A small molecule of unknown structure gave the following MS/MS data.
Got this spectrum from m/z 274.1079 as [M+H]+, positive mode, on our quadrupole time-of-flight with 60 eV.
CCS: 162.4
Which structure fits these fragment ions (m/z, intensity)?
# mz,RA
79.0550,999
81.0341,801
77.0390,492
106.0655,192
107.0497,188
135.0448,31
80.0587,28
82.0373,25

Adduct [M+H]+ -> M = 274.1079 - 1.0073 = 273.1006 Da
For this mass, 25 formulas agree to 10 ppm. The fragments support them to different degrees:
C8H15N7O2S -0.6 ppm, 98%
C15H15NO4 +1.9 ppm, 98%
C12H16FNO5 -2.3 ppm, 98%
C10H16ClN5O2 +5.0 ppm, 98%
Parsimony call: C15H15NO4 (+1.9 ppm, RDBE 9) beats C8H15N7O2S, which covers the fragments equally but needs more heteroatom kinds.
Fragment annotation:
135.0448 C8H7O2+, loss of C7H9NO2
107.0497 C7H7O+, loss of C8H9NO3
106.0655 C7H8N+, loss of C8H8O4
81.0341 C5H5O+, loss of C10H11NO3
79.0550 C6H7+, loss of C9H9NO4
77.0390 C6H5+, loss of C9H11NO4; phenyl
Assign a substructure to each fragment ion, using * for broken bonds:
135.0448 *C(C(=O)O)c1ccccc1
106.0655 *NC(*)c1ccccc1
81.0341 *Cc1ccco1
79.0550 *c1ccccc1
It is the C15H15NO4 compound drawn as O=C(CCc1ccco1)NC(C(=O)O)c1ccccc1.
